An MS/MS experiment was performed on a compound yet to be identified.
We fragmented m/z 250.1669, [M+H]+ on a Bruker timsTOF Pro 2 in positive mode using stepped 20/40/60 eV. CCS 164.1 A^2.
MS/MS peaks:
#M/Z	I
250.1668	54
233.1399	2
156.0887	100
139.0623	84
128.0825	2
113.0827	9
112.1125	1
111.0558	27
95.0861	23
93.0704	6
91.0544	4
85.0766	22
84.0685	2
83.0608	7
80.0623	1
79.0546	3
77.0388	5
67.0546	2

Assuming [M+H]+, what neutral mass results? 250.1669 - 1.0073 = 249.1596 Da.
10 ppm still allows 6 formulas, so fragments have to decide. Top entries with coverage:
C9H20FN5O2 -1.9 ppm, 23%
C12H19N5O +2.7 ppm, 100%
C10H24N3O2P -4.0 ppm, 20%
C12H27NS2 +4.5 ppm, 29%
C11H24ClN3O -4.7 ppm, 8%
m/z 156.0887 fits C5H10N5O+ from C12H19N5O but has no sub-formula in C12H27NS2.
The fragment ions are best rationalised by C12H19N5O (delta +2.7 ppm, RDBE 6).
Top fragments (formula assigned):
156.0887 C5H10N5O+, loss of C7H10
139.0623 C5H7N4O+, loss of C7H13N
113.0827 C4H9N4+, loss of C8H11NO
111.0558 C5H7N2O+, loss of C7H13N3
95.0861 C7H11+, loss of C5H9N5O
93.0704 C7H9+, loss of C5H11N5O
85.0766 C4H9N2+, loss of C8H11N3O
83.0608 C4H7N2+, loss of C8H13N3O
77.0388 C6H5+, loss of C6H15N5O
Structure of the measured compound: 1-(1,5-dimethyl-1H-1,2,3-triazol-4-yl)-3-{spiro[3.3]heptan-2-yl}urea, C12H19N5O, Cc1c(NC(=O)NC2CC3(CCC3)C2)nnn1C.
Isomers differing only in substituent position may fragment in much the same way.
